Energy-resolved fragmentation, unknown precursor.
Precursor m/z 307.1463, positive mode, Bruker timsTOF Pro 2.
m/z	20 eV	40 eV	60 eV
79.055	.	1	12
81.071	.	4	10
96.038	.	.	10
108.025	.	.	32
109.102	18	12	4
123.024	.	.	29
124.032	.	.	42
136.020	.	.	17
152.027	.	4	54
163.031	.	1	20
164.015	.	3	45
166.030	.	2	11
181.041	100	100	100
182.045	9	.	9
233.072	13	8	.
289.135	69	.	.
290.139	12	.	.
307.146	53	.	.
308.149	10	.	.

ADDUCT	[M+H]+
FRAGMENTS	289.135 C16H18FN2O2+; 233.072 C12H10FN2O2+; 181.041 C8H6FN2O2+; 164.015 C8H3FNO2+; 163.031 C8H4FN2O+; 109.102 C8H13+; 81.071 C6H9+; 79.055 C6H7+
FORMULA	C16H19FN2O3
SMILES	CC1(C)CC(n2ncc3c(O)ccc(F)c3c2=O)C(C)(C)O1
NAME	8-fluoro-5-hydroxy-2-(2,2,5,5-tetramethyloxolan-3-yl)-1,2-dihydrophthalazin-1-one
